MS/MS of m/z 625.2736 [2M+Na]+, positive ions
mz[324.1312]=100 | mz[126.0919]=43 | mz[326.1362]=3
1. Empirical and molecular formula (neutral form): C16H19N3O3
2. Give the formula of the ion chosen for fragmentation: C32H38N6NaO6+
3. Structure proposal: Cn1cnc2cc(C(=O)OCCN3CCCCC3=O)ccc21
4. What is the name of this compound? 2-(2-oxopiperidin-1-yl)ethyl 1-methyl-1H-1,3-benzodiazole-5-carboxylate
5. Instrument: Bruker timsTOF Pro 2
6. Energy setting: 40 eV
7. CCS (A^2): 246.5
